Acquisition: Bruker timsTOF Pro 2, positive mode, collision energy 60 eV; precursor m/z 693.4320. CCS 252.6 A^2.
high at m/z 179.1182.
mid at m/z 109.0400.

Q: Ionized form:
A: [2M+H]+
Q: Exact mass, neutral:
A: 346.2117
Q: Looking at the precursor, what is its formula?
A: C34H53N12O4+
Q: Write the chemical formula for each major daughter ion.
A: 179.1182 C10H15N2O+, 109.0400 C5H5N2O+
Q: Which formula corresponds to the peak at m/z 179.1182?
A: C10H15N2O+
Q: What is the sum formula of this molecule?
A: C17H26N6O2
Q: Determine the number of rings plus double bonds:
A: 8
Q: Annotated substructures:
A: amide, piperidine, pyrazole
Q: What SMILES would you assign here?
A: CCC(CC)n1ncc(C(=O)N2CCCC(c3nc(=O)[nH][nH]3)C2)c1C
Q: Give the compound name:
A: 5-{1-[5-methyl-1-(pentan-3-yl)-1H-pyrazole-4-carbonyl]piperidin-3-yl}-2,3-dihydro-1H-1,2,4-triazol-3-one
